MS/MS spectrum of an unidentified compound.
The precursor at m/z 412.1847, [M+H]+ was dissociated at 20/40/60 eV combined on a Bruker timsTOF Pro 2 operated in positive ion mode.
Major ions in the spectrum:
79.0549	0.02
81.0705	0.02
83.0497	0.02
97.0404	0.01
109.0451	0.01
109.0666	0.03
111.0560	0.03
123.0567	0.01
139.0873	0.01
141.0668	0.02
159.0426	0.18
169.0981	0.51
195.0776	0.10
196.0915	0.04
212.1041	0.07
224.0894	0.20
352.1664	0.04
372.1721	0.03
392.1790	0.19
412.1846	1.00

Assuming [M+H]+, what neutral mass results? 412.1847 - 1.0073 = 411.1774 Da.
Taking C20H24F3N3O3 from the 113 candidates at 10 ppm (+1.1 ppm error, RDBE 9).
Taking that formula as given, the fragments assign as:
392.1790 C20H24F2N3O3+, loss of hydrogen fluoride (FH)
352.1664 C20H22N3O3+, loss of F3H3
212.1041 C9H14N3O3+, loss of C11H11F3
196.0915 C11H12F2N+, loss of C9H13FN2O3
195.0776 C9H11N2O3+, loss of C11H14F3N
Answer: C20H24F3N3O3, CC(C)(CNC(=O)Nc1cc(C2CCOCC2)on1)c1cccc(C(F)(F)F)c1
